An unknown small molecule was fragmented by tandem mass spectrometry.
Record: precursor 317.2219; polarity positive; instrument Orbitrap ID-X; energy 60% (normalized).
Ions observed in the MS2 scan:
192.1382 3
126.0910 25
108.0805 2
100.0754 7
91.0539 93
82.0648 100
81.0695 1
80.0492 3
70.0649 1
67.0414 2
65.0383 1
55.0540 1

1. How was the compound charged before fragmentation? [M+H]+
2. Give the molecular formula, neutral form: C19H28N2O2
3. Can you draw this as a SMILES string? O=C(CCC1CCNC1)N1CCC(COCc2ccccc2)C1
